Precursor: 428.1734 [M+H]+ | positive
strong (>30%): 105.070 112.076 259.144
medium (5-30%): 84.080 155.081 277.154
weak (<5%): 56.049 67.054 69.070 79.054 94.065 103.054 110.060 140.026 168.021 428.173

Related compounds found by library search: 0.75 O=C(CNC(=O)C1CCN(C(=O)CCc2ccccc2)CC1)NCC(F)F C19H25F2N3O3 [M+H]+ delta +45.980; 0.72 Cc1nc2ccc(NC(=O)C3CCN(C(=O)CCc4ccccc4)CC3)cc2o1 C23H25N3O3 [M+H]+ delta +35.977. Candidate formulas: C23H26ClN3O3 (-0.3 ppm), C16H25F4N5O2S (-0.9 ppm), C13H27Cl2F4N7 (+4.7 ppm); 74 CHNOPSFCl formulas within 5 ppm. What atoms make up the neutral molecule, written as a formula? C23H26ClN3O3. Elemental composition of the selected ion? C23H27ClN3O3+. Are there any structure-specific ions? 84.080 = tetrahydropyridinium (piperidine type). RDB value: 12. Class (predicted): Organoheterocyclic compounds / Benzoxazines. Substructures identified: amide, urea, benzene ring, piperidine, aryl chloride. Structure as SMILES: CC(NC(=O)C1CCN(C(=O)N2CCOc3ccc(Cl)cc32)CC1)c1ccccc1. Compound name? 1-(6-CHLORO-3,4-DIHYDRO-2H-1,4-BENZOXAZINE-4-CARBONYL)-N-(1-PHENYLETHYL)PIPERIDINE-4-CARBOXAMIDE. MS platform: Orbitrap ID-X. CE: stepped or merged NCE 15/20/60.
